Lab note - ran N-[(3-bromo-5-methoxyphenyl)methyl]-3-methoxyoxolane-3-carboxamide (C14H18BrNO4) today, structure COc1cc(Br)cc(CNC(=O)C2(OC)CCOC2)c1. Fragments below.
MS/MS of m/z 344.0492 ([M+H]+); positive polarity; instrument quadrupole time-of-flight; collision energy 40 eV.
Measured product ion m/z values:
**over 30%** 198.976
**5 to 30%** 91.055 / 168.965
**up to 5%** 71.050 / 90.046 / 92.063 / 101.060 / 120.058
